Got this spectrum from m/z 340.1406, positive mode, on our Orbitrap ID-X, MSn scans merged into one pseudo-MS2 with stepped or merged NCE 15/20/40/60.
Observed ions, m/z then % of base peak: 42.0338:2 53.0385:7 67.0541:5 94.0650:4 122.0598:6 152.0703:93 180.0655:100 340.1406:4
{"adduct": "[M+H]+", "formula": "C17H17N5O3", "rdbe": "12", "groups": "amide, methoxy, benzene ring, pyridine", "smiles": "COc1cn(CC(=O)Nc2cccc(-c3ncn[nH]3)c2)c(C)cc1=O"}
